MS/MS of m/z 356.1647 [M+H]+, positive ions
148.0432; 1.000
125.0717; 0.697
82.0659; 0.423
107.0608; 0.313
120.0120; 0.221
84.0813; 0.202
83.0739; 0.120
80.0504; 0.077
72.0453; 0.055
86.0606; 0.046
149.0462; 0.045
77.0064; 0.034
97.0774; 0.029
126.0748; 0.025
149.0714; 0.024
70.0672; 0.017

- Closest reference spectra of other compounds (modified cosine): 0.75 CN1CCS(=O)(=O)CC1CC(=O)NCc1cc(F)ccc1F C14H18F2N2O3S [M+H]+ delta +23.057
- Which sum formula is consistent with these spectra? C16H25N3O4S
- Which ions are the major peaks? 148.0432 C5H10NO2S+; 125.0717 C6H9N2O+; 120.0120 C3H6NO2S+; 107.0608 C6H7N2+; 82.0659 C5H8N+
- Substance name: 2-(4-methyl-1,1-dioxo-1lambda6-thiomorpholin-3-yl)-N-[5-methyl-2-(propan-2-yloxy)pyridin-3-yl]acetamide
- Any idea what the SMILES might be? Cc1cnc(OC(C)C)c(NC(=O)CC2CS(=O)(=O)CCN2C)c1
- MS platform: Bruker timsTOF Pro 2
- Energy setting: 60 eV
- CCS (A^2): 194.2
